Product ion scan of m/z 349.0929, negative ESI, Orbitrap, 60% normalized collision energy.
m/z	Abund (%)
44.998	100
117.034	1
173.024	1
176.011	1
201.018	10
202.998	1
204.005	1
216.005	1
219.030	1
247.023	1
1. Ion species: [M+HCOO]-
2. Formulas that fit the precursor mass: C16H16O6 (0.0 ppm), C14H18F2O3S (+0.7 ppm), C10H17N4O5P (+3.4 ppm), C13H17FO7 (-3.7 ppm), C13H8N10 (+4.5 ppm); 30 CHNOPSFCl formulas within 5 ppm
3. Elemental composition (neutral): C16H16O6
4. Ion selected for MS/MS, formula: C17H17O8-
5. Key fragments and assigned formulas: 201.018 C11H5O4-
6. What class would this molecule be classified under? Phenylpropanoids and polyketides > Coumarins and derivatives
7. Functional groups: alcohol, benzene ring, furan
8. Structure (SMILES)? CC(C)(O)C(O)COc1c2ccoc2cc2oc(=O)ccc12
9. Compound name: Oxypeucedanin
10. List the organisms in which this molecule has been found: Prangos pabularia, Prangos latiloba, among others
